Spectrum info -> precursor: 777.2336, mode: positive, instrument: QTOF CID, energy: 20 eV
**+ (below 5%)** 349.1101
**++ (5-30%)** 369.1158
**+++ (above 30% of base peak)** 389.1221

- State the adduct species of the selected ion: [2M+H]+
- Empirical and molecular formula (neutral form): C19H15F3N4O2
- Looking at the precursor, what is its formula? C38H31F6N8O4+
- Substructure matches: amide; benzene ring; pyrazole; aryl fluoride
- Structure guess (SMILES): Cc1[nH]nc(C(F)F)c1NC(=O)c1cccc(NC(=O)c2ccc(F)cc2)c1
- What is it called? N-[3-(difluoromethyl)-5-methyl-1H-pyrazol-4-yl]-3-(4-fluorobenzamido)benzamide
